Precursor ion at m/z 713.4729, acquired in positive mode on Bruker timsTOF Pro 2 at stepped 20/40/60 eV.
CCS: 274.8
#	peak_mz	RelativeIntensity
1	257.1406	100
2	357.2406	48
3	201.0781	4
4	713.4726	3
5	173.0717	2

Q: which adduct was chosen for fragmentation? [2M+H]+. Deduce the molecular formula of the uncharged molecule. C19H28N6O. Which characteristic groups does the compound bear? amide, tertiary amine, aniline nitrogen, benzene ring, piperazine. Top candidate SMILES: C(C)(C)(C)n1cc(CNc2ccc(C(=O)N3CCN(C)CC3)cc2)nn1.
